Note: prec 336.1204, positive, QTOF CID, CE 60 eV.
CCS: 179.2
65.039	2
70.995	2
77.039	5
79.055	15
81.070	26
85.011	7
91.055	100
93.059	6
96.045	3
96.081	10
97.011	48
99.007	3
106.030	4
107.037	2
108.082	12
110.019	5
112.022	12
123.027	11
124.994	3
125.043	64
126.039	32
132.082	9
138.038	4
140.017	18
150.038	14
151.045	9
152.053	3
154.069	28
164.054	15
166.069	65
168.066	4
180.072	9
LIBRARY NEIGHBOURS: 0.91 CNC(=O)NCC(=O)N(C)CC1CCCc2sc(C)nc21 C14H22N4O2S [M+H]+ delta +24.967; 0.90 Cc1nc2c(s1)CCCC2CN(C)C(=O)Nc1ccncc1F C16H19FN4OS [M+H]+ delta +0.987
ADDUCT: [M+H]+
FORMULA: C16H21N3OS2
FRAGMENTS: 166.069 C9H12NS+, 164.054 C9H10NS+, 154.069 C8H12NS+, 140.017 C6H6NOS+, 125.043 C7H9S+, 97.011 C5H5S+, 81.070 C6H9+, 79.055 C6H7+
GROUPS: urea; thiophene; thiazole
NAME: 3-methyl-3-[(2-methyl-4,5,6,7-tetrahydro-1,3-benzothiazol-4-yl)methyl]-1-(4-methylthiophen-3-yl)urea
SMILES: Cc1nc2c(s1)CCCC2CN(C)C(=O)Nc1cscc1C
